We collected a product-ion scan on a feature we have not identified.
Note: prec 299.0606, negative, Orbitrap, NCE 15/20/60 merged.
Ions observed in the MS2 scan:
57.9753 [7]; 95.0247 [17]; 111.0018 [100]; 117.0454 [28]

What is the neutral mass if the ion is [M-H]-? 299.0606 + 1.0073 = 300.0679 Da.
27 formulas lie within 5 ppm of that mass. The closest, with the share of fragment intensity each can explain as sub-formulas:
C13H14ClFN2O3 +0.6 ppm, 95%
C14H12N4O2S -0.7 ppm, 100%
C11H10F2N4O4 +2.9 ppm, 95%
C9H12F4N4OS +3.6 ppm, 100%
C11H13FN4O3S -4.5 ppm, 100%
Candidate C14H12N4O2S preferred (-0.7 ppm, RDBE 11); candidates such as C9H12F4N4OS achieve the same coverage only with more heteroatom kinds.
Consistent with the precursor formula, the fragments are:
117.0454 C7H5N2-, loss of C7H6N2O2S
111.0018 C4H3N2S-, loss of C10H8N2O2
Candidate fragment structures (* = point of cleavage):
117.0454 *Nc1cccc(C#N)c1
111.0018 *Sc1ncccn1
Match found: C14H12N4O2S / N#Cc1cccc(NC(=O)OCCSc2ncccn2)c1
